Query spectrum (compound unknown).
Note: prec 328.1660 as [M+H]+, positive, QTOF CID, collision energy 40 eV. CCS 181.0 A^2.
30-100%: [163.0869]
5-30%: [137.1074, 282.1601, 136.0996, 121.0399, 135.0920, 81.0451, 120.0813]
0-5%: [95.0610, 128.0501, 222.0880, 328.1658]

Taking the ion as [M+H]+, the neutral mass is 328.1660 - 1.0073 = 327.1587 Da.
Even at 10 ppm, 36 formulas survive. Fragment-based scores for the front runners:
C18H21N3O3 +1.3 ppm, 100%
C15H22FN3O4 -2.2 ppm, 98%
C12H22N7O2P +4.5 ppm, 100%
C11H18FN9O2 +6.0 ppm, 100%
C13H19F2N7O -9.8 ppm, 98%
Tie-break: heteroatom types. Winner C18H21N3O3 (+1.3 ppm, RDBE 10); runner-up C12H22N7O2P needs more element kinds.
Here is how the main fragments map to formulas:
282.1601 C17H20N3O+, loss of formic acid (or H2O + CO) (CH2O2)
163.0869 C9H11N2O+, loss of C9H11NO2
137.1074 C8H13N2+, loss of C10H9NO3
136.0996 C8H12N2+, loss of C10H10NO3
135.0920 C8H11N2+, loss of C10H11NO3
121.0399 C6H5N2O+, loss of C12H17NO2
120.0813 C8H10N+, loss of C10H12N2O3; phenylalanine immonium
95.0610 C5H7N2+, loss of C13H15NO3
81.0451 C4H5N2+, loss of C14H17NO3
Substructure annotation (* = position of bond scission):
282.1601 *C(Cc1ccccc1)NC(=O)c1cnn2c1CC(C)CC2
163.0869 *C(=O)c1cnn2c1CC(C)CC2
137.1074 *c1cnn2c1CC(C)CC2
136.0996 *c1cnn2c1CC(C)CC2
Identification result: (2R)-2-({5-methyl-4H,5H,6H,7H-pyrazolo[1,5-a]pyridin-3-yl}formamido)-3-phenylpropanoic acid (C18H21N3O3) with SMILES CC1CCn2ncc(C(=O)NC(Cc3ccccc3)C(=O)O)c2C1.
